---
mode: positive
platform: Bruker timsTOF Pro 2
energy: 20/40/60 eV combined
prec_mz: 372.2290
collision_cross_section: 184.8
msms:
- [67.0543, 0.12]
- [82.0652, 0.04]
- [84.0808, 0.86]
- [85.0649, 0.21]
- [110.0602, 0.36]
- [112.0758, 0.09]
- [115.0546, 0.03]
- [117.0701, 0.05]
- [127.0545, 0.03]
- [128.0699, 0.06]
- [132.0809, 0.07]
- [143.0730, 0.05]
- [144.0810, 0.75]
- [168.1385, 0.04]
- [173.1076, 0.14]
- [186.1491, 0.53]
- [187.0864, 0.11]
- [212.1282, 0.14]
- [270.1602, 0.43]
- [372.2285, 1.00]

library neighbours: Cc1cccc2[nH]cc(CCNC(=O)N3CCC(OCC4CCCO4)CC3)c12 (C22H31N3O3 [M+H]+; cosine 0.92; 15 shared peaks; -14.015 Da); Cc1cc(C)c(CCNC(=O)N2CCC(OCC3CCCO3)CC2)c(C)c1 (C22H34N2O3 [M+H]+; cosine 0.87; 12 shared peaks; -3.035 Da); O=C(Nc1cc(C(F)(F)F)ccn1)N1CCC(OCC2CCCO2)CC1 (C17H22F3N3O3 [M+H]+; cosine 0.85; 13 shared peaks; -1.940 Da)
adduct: [M+H]+
formula: C21H29N3O3
fragments: 270.1602 C16H20N3O+; 212.1282 C11H18NO3+; 186.1491 C10H20NO2+; 144.0810 C10H10N+; 110.0602 C6H8NO+; 85.0649 C5H9O+; 84.0808 C5H10N+; 67.0543 C5H7+
rdbe: 9
smiles: O=C(NCCc1c[nH]c2ccccc12)N1CCC(OCC2CCCO2)CC1
